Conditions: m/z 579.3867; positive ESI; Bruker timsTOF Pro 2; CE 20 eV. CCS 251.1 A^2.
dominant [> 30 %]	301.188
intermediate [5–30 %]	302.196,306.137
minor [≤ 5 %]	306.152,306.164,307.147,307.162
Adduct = [2M+Na]+
Formula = C16H26N2O2
